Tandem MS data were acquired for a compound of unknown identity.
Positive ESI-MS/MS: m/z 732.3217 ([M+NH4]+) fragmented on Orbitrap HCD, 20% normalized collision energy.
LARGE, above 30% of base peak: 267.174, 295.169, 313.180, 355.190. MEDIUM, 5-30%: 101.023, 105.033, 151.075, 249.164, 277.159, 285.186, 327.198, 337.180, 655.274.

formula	C37H46O14
class	Hexacarboxylic acids and derivatives
smiles	CC(=O)OCC(=O)OC1C2C(OC(=O)c3ccccc3)C(C)CC2(O)C(OC(C)=O)C2(C)C3CC(C)(C)C(=O)C3CC1(OC(C)=O)C2OC(C)=O
main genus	Euphorbia
